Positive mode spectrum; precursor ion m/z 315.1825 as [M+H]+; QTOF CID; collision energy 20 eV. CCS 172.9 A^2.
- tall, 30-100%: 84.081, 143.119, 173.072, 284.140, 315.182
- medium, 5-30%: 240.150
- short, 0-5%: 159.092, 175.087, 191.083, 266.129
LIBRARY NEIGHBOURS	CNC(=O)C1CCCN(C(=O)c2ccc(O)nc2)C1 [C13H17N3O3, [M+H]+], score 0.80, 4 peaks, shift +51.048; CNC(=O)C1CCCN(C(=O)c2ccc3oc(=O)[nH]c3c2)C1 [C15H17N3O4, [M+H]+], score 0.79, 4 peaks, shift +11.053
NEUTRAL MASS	314.1743
FORMULA	C17H22N4O2
FRAGMENTS	284.140 C16H18N3O2+, 173.072 C10H9N2O+, 84.081 C5H10N+
GROUPS	amide; benzene ring; piperidine; imidazole
SMILES	CNC(=O)C1CCCCN1C(=O)CCc1nc2ccccc2[nH]1
